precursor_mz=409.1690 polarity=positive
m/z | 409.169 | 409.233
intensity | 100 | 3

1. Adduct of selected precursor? [M+H]+
2. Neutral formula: C22H24N4O2S
3. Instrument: Orbitrap ID-X
4. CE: NCE 20%
